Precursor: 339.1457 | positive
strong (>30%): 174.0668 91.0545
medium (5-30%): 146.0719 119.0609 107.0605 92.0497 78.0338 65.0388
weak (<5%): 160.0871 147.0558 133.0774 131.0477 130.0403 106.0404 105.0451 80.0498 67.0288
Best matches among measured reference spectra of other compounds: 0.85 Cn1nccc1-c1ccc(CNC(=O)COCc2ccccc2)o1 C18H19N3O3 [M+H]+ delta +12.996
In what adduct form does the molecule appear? [M+H]+
Proposed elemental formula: C18H18N4O3
Write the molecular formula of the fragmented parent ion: C18H19N4O3+
Contained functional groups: ester; amide; benzene ring; pyrazole; pyrimidine
What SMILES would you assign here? Cc1cc(C)n2ncc(C(=O)NCC(=O)OCc3ccccc3)c2n1
Which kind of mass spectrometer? Bruker timsTOF Pro 2
CE: 60 eV
Collision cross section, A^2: 185.8
